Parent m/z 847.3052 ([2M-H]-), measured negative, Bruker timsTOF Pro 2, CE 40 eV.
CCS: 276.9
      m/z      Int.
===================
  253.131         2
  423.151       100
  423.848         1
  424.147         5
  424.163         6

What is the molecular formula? C22H24N4O3S
RDBE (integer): 13
Report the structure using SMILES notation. CN(c1ccccc1)S(=O)(=O)c1cccc(C(=O)Nc2ccnn2C2CCCC2)c1
Molecule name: N-(1-cyclopentyl-1H-pyrazol-5-yl)-3-[methyl(phenyl)sulfamoyl]benzamide
